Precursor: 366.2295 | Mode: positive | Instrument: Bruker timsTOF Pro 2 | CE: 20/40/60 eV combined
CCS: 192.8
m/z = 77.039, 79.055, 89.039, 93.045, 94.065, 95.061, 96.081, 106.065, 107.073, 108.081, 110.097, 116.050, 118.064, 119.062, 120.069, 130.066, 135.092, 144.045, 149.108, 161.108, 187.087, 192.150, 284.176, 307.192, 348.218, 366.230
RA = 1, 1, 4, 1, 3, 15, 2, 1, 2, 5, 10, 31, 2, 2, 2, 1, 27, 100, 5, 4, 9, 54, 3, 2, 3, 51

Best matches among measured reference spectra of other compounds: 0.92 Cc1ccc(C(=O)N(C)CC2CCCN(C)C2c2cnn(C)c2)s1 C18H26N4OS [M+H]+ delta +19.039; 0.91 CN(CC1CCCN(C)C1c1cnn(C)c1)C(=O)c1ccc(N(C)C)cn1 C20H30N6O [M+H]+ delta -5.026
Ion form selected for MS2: [M+H]+
Which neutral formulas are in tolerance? C21H27N5O (+1.8 ppm), C15H29F2N5O3 (-4.4 ppm), C17H33ClFN3O2 (-6.3 ppm); 24 CHNOPSFCl formulas within 10 ppm
Molecular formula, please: C21H27N5O
Proposed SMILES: CN(CC1CCCN(C)C1c1cnn(C)c1)C(=O)c1cc2ccccn2c1
